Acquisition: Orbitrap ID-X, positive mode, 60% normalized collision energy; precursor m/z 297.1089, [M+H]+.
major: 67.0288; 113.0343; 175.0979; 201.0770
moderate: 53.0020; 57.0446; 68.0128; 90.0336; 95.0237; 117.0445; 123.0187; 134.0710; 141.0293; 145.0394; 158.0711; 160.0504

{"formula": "C14H12N6O2", "smiles": "Cc1nc(-c2cccc(NC(=O)c3ccc(=O)[nH]n3)c2)n[nH]1"}
